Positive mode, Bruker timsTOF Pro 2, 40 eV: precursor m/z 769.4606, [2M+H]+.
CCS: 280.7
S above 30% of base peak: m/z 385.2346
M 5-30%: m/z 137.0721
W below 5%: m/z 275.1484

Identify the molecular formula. C20H28N6O2
Main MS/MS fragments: 385.2346 C20H29N6O2+, 137.0721 C7H9N2O+
Identify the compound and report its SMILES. CCc1nn(C)cc1C(=O)N1CC(CNC(=O)C2CC2)C(c2cncn2C)C1
